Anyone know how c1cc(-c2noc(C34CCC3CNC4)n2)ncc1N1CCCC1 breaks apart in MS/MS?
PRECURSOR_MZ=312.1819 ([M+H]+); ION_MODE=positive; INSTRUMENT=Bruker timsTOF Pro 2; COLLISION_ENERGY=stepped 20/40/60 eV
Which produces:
HIGH (above 30% of base peak) at m/z 189.1141 / 312.1826.
MID (5-30%) at m/z 94.0655 / 96.0811 / 147.0923.
LOW (below 5%) at m/z 68.0493 / 77.0385 / 79.0540 / 80.0494 / 81.0570 / 120.0813 / 124.0761 / 130.0654 / 217.1082.
